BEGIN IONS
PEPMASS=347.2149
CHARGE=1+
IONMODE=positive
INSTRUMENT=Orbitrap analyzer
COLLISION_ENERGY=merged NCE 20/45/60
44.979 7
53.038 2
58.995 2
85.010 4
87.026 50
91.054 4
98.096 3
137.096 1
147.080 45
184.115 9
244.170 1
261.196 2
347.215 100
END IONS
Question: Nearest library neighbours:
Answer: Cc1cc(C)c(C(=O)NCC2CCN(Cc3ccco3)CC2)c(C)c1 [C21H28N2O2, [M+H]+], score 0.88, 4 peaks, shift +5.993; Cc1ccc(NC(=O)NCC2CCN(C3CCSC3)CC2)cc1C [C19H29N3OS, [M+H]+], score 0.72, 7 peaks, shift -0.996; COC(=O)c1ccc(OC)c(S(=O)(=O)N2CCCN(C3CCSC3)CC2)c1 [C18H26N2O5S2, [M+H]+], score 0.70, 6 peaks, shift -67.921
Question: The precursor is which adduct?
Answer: [M+H]+
Question: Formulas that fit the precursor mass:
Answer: C12H26N8O4 (-0.2 ppm), C19H32ClFO2 (+0.4 ppm), C20H30N2OS (-0.8 ppm), C14H29F3N2O4 (-0.9 ppm), C17H31FN2O2S (-4.1 ppm); 14 CHNOPSFCl formulas within 5 ppm
Question: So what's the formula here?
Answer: C20H30N2OS
Question: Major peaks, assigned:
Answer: 184.115 C10H18NS+, 147.080 C10H11O+, 91.054 C7H7+, 87.026 C4H7S+, 44.979 CHS+
Question: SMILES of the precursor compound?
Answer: CCCc1ccc(C(=O)NCC2CCN(C3CCSC3)CC2)cc1
